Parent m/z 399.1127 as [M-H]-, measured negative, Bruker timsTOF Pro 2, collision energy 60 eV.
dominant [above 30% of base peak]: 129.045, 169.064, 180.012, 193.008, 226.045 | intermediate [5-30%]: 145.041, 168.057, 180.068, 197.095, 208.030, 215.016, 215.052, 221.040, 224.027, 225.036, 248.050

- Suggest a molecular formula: C19H20N4O4S
- How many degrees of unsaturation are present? 12
- What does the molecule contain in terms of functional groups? amide; sulfone; benzene ring; pyrrolidine; furan; pyrimidine
- Annotated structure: CS(=O)(=O)c1ccc2ncnc(N3CCCC3C(=O)NCc3ccco3)c2c1
- Putative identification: N-[(furan-2-yl)methyl]-1-(6-methanesulfonylquinazolin-4-yl)pyrrolidine-2-carboxamide
